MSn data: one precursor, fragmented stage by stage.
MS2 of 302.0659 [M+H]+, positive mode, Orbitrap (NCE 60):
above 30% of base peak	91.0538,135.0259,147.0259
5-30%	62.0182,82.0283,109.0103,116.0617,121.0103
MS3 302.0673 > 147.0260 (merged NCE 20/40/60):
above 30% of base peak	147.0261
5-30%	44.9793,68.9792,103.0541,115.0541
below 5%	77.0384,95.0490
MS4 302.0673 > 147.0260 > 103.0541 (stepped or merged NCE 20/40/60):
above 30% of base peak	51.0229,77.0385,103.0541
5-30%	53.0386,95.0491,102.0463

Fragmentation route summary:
C16H16NOS2+ -(C7H9NOS)-> C9H7S+ -(CS)-> C8H7+
{"formula": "C16H15NOS2", "smiles": "O=C1NCCC1(Sc1ccccc1)Sc1ccccc1", "name": "3,3-bis(phenylsulfanyl)-2-pyrrolidinone"}
